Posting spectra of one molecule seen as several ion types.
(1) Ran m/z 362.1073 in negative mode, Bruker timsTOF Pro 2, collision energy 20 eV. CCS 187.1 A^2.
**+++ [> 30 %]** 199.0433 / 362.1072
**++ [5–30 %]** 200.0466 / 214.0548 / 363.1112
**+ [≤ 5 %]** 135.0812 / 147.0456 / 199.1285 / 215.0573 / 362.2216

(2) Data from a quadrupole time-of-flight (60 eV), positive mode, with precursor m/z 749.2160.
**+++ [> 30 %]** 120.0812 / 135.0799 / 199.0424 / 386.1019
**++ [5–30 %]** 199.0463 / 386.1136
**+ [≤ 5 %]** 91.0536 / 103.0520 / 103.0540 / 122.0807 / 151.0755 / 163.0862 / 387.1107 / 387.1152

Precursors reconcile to 363.1146 from 362.1073 as [M-H]-; 363.1134 from 749.2160 as [2M+Na]+.
1. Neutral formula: C18H21NO5S
2. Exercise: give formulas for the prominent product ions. from the [2M+Na]+ precursor, 199.0424 C9H11O3S+, 135.0799 C9H11O+, 120.0812 C8H10N+
3. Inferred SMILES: COc1cc(C)c(S(=O)(=O)NC(Cc2ccccc2)C(=O)O)cc1C
